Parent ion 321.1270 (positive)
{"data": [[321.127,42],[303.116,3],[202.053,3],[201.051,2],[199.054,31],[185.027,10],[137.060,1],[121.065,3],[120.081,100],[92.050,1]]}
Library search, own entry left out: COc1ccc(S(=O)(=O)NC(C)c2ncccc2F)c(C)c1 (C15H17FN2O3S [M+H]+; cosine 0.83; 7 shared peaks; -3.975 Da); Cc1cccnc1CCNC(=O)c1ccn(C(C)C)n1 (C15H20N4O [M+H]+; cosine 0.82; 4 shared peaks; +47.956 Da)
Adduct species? [M+H]+
Composition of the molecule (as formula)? C16H20N2O3S
Which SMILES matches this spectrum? c1cc(OC)cc(C)c1S(=O)(=O)NC(CC)c1ccccn1
Instrument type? Bruker timsTOF Pro 2
Which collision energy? 20 eV
CCS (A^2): 172.0
